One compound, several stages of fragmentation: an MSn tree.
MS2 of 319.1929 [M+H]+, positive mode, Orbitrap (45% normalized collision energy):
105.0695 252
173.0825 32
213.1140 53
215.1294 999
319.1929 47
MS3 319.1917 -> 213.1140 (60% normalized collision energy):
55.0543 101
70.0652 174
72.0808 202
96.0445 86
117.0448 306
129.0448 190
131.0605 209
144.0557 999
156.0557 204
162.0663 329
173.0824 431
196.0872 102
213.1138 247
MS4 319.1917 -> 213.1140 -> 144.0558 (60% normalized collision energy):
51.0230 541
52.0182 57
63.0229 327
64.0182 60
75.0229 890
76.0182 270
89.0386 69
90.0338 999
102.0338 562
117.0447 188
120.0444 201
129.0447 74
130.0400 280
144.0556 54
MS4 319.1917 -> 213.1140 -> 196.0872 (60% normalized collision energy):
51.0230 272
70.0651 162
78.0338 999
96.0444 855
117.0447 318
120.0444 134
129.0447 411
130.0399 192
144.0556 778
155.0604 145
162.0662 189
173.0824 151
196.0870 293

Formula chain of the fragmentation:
C20H23N4+ -(C8H10)-> C12H13N4+ -(C4H7N)-> C8H6N3+
C20H23N4+ -(C8H10)-> C12H13N4+ -(H3N)-> C12H10N3+
What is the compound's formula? C20H22N4
To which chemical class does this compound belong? Diazanaphthalenes / Benzodiazines
What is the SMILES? CC(Nc1nc(N2CCCC2)nc2ccccc12)c1ccccc1
Best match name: importazole
